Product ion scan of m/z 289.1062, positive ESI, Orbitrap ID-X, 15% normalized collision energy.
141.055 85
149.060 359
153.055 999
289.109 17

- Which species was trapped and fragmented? [M+H]+
- Neutral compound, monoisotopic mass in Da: 288.0998
- Candidate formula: C16H16O5
- Key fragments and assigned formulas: 153.055 C8H9O3+; 149.060 C9H9O2+; 141.055 C7H9O3+
- Compute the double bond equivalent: 9
- Assign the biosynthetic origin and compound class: Shikimates and Phenylpropanoids / Flavonoids
- Identify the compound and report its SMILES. COc1cc(O)cc(O)c1CCC(=O)c1ccc(O)cc1
- Title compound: Loureirin D
